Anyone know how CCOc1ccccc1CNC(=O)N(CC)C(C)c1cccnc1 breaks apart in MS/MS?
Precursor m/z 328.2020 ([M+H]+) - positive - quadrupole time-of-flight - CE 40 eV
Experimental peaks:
strong (>30%): 91.0546 106.0657 108.0812 135.0811
medium (5-30%): 80.0502 93.0577 107.0497 107.0859 122.0840 151.1235
weak (<5%): 79.0545 117.0701
CCS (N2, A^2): 173.3
